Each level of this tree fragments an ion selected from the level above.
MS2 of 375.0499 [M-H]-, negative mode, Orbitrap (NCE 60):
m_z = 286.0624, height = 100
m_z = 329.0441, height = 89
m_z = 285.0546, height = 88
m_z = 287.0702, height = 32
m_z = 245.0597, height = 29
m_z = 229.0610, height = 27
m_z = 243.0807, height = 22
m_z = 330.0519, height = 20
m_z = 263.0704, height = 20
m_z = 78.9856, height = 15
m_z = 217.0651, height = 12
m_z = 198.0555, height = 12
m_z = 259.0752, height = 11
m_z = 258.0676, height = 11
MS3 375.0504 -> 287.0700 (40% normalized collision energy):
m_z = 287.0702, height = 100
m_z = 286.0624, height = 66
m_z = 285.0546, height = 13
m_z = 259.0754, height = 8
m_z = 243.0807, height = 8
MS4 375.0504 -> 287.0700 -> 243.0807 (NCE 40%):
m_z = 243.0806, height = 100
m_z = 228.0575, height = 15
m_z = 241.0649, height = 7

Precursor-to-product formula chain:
C21H11O7- -(C2O4)-> C19H11O3- -(CO2)-> C18H11O-
Which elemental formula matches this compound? C21H12O7
Compound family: Organoheterocyclic compounds > Benzopyrans > 1-benzopyrans
Proper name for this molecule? 5-Carboxyfluorescein
Give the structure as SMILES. O=C(O)c1ccc2c(c1)C(=O)OC21c2ccc(O)cc2Oc2cc(O)ccc21
